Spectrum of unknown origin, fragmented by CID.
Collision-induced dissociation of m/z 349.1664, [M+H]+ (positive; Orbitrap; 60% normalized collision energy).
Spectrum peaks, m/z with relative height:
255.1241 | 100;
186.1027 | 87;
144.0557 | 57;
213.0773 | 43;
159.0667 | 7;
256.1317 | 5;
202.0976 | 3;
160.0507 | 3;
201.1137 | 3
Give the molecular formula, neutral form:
C20H20N4O2
Report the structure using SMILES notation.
c1nc2ccc(-c3noc(C(C)Oc4ccccc4)n3)cc2n1CCC
Compound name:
6-[5-(1-PHENOXYETHYL)-1,2,4-OXADIAZOL-3-YL]-1-PROPYL-1H-1,3-BENZODIAZOLE
